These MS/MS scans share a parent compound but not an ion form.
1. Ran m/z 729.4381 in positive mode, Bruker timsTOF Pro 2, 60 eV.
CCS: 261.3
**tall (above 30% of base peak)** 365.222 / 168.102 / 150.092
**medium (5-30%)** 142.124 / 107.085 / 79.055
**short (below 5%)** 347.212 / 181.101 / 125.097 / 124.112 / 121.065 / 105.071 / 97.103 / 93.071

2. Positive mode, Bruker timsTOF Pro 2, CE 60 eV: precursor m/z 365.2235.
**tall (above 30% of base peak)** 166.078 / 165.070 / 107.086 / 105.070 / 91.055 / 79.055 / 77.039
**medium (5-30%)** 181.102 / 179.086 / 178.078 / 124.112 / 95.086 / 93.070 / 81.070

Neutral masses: 364.2154 from 729.4381 as [2M+H]+, 364.2162 from 365.2235 as [M+H]+.
Assigned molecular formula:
C23H28N2O2
Product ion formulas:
from the [2M+H]+ precursor, 365.222 C23H29N2O2+; 168.102 C9H14NO2+; 150.092 C9H12NO+; 142.124 C8H16NO+; 107.085 C8H11+
Proposed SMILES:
O=C(NCCc1cccc(-c2ccccc2)c1)N1CC2CCC1C(CO)C2
